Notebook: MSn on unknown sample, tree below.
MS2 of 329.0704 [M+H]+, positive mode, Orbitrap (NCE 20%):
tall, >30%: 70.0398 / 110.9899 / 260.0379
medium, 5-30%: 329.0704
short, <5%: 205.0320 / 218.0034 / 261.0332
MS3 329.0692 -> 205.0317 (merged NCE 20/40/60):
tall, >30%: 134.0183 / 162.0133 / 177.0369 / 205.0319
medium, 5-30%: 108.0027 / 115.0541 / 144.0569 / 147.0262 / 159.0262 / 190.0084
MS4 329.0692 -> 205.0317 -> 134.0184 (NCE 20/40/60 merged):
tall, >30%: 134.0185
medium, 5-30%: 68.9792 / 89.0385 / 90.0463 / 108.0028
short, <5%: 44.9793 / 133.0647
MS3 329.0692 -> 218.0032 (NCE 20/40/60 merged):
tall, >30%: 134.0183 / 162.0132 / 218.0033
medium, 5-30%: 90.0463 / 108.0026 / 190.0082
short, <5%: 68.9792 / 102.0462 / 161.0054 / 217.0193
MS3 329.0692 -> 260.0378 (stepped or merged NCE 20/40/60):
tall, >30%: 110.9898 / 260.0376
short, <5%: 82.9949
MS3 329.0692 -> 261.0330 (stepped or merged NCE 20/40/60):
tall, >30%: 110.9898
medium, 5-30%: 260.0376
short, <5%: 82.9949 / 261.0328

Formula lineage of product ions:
C15H13N4O3S+ -(C4H4N4O)-> C11H9O2S+
C15H13N4O3S+ -(C4H7N4)-> C11H6O3S+
C15H13N4O3S+ -(C2H3N3)-> C13H10NO3S+
Deduce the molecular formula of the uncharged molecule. C15H12N4O3S. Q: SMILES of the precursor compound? COc1cc(C=Nn2cnnc2)ccc1OC(=O)c1cccs1. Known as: 2-methoxy-4-[(4H-1,2,4-triazol-4-ylimino)methyl]phenyl 2-thiophenecarboxylate.
